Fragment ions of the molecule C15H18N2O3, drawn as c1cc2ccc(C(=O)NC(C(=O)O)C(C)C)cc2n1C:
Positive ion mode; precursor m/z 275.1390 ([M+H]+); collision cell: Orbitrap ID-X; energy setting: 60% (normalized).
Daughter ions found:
s [>30%]:
130.0647; 148.0753; 158.0596
m [5-30%]:
103.0538; 106.0647; 128.0491; 158.0714
w [<5%]:
95.0488; 134.0597; 146.0597
